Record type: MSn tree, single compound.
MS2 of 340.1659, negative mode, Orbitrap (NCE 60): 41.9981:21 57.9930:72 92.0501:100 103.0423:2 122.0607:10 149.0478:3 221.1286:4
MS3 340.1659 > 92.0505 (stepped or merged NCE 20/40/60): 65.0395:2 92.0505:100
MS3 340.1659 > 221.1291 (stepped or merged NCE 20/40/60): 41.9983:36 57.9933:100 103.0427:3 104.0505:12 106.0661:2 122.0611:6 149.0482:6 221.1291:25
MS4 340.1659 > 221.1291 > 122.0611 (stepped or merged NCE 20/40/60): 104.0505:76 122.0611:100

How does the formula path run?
C19H22N3O3- -(C13H16N2O3)-> C6H6N-
C19H22N3O3- -(C7H5NO)-> C12H17N2O2- -(C5H9NO)-> C7H8NO-
- Ion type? [M-H]-
- Predicted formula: C19H23N3O3
- Compound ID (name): Nexturastat A
- Give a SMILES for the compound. CCCCN(Cc1ccc(C(=O)NO)cc1)C(=O)Nc1ccccc1
